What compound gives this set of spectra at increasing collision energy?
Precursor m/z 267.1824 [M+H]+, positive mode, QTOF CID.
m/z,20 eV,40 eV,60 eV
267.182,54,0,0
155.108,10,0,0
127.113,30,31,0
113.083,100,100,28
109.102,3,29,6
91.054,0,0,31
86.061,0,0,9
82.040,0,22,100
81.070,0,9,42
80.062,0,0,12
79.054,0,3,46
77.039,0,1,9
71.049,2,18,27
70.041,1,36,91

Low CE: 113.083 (C4H9N4+) most intense. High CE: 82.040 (C3H4N3+) most intense.
FRAGMENTS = 155.108 C9H15O2+; 127.113 C8H15O+; 113.083 C4H9N4+; 109.102 C8H13+; 91.054 C7H7+; 82.040 C3H4N3+; 81.070 C6H9+; 80.062 C6H8+
FORMULA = C13H22N4O2
SMILES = CC(C)C1OCCCC1C(=O)N(C)Cc1nnc[nH]1
